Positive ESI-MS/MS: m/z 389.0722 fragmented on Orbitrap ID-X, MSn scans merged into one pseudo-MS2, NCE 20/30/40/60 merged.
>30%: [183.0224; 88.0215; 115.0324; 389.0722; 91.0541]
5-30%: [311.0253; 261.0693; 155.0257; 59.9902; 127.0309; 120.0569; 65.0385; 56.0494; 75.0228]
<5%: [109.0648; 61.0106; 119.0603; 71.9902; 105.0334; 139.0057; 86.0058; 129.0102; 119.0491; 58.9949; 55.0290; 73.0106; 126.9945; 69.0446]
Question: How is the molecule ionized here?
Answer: [M+H]+
Question: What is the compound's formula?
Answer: C19H17ClN2O3S
Question: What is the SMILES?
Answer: O=c1[nH]c(SCCOc2ccc(Cl)cc2)nc(O)c1Cc1ccccc1
